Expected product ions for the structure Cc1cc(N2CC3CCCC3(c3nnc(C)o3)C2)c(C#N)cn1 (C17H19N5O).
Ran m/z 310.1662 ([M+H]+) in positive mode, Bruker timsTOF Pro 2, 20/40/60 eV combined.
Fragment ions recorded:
118.0533 5 <C7H6N2+>
119.0606 3 <C7H7N2+>
133.0655 3
134.0718 16 <C7H8N3+>
146.0720 18 <C8H8N3+>
226.1345 5 <C14H16N3+>
227.0933 2
253.1459 3 <C15H17N4+>
269.1406 16 <C15H17N4O+>
310.1683 100 <C17H20N5O+>
